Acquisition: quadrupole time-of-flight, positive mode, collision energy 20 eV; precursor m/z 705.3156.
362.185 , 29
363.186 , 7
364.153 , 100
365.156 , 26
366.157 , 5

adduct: [2M+Na]+
formula: C20H23NO4
fragments: 364.153 C20H23NNaO4+
